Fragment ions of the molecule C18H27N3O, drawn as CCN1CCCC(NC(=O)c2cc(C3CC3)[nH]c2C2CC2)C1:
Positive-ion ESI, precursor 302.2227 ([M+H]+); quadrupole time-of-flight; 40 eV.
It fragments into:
strong (>30%): 146.097 174.092
medium (5-30%): 112.113 117.058 118.066 129.071 130.067 131.074
CCS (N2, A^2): 180.4
